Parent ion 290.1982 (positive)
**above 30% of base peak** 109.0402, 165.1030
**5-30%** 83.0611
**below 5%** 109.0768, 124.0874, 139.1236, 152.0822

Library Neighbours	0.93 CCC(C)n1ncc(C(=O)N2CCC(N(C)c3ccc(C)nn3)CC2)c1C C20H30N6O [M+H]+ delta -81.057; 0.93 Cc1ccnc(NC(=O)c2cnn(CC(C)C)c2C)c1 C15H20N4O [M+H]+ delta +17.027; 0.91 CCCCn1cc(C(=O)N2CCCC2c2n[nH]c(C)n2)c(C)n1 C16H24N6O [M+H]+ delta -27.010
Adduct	[M+H]+
Formula	C15H23N5O
Smiles	CCCCn1cc(C(=O)Nc2cnn(C)c2CC)c(C)n1
Instrument	Bruker timsTOF Pro 2
Collision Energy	40 eV
Ccs	180.5
